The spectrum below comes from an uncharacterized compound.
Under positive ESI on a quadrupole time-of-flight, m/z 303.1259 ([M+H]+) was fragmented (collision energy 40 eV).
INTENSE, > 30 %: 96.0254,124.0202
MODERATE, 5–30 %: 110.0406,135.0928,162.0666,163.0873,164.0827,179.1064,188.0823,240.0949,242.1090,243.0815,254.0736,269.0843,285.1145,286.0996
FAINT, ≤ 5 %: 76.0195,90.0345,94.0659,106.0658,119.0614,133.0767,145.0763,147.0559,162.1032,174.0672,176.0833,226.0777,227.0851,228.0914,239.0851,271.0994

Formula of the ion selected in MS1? C15H16FN4O2+. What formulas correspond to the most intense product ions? 286.0996 C15H13FN3O2+, 285.1145 C15H14FN4O+, 269.0843 C14H10FN4O+, 124.0202 C6H3FNO+, 96.0254 C5H3FN+. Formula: C15H15FN4O2. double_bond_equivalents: 10. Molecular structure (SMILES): CN(C)c1ccc(C(N)=O)cc1NC(=O)c1cncc(F)c1.
